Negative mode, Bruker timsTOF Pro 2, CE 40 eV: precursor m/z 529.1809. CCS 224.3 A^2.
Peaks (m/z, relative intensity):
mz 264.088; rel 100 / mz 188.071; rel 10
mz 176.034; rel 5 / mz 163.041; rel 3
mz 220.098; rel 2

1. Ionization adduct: [2M-H]-
2. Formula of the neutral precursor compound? C13H15NO5
3. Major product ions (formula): 264.088 C13H14NO5-, 188.071 C11H10NO2-, 176.034 C9H6NO3-
4. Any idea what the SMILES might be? COc1ccc(C(=O)NC2(C(=O)O)CC2)c(OC)c1
